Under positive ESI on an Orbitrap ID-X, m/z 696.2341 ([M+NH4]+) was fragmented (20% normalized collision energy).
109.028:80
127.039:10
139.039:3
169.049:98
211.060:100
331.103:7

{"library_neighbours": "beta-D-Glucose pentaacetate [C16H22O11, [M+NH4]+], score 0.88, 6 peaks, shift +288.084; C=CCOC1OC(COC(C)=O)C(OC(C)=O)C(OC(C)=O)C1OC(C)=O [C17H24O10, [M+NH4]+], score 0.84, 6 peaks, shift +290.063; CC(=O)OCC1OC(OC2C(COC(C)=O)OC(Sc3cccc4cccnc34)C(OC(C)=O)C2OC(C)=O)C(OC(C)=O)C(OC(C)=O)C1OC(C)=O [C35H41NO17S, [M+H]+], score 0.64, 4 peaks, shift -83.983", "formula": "C28H38O19", "fragments": "331.103 C14H19O9+, 211.060 C10H11O5+, 169.049 C8H9O4+, 139.039 C7H7O3+, 127.039 C6H7O3+, 109.028 C6H5O2+", "class": "Organooxygen compounds / Carbohydrates and carbohydrate conjugates", "np_class": "Carbohydrates / Saccharides", "groups": "ester", "smiles": "C(OC(C)=O)C1(OC2OC(COC(C)=O)C(OC(C)=O)C(OC(C)=O)C2OC(C)=O)OC(COC(C)=O)C(OC(C)=O)C1OC(C)=O", "name": "Sucrose octaacetate"}
